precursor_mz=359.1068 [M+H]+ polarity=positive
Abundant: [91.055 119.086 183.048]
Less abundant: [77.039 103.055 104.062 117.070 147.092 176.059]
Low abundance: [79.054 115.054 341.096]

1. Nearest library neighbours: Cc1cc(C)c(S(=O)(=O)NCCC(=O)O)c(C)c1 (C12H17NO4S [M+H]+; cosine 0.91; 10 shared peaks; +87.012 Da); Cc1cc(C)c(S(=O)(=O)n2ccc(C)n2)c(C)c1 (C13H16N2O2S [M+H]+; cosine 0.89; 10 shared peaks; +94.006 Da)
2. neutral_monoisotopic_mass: 358.0987
3. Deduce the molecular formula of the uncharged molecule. C18H18N2O4S
4. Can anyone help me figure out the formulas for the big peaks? 183.048 C9H11O2S+, 176.059 C9H8N2O2+, 119.086 C9H11+, 117.070 C9H9+, 104.062 C8H8+, 103.055 C8H7+, 91.055 C7H7+, 77.039 C6H5+
5. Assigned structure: c1(S(=O)(=O)Nc2cccc3c2C(=O)N(C)C3=O)cccc(C(C)C)c1
6. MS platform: Bruker timsTOF Pro 2
7. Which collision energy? 20/40/60 eV combined
8. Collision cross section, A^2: 178.8
